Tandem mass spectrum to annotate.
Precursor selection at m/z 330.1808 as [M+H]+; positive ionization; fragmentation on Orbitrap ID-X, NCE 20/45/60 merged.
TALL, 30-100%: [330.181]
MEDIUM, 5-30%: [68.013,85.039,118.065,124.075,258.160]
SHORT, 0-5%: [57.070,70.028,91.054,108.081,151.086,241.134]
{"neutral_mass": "329.1739", "diagnostic_ions": "57.070 = butyl cation", "formula": "C18H23N3O3", "rdbe": "9", "groups": "ester, aniline nitrogen, benzene ring", "smiles": "CCCCNc1cc(=O)n(-c2ccccc2C)nc1C(=O)OCC"}
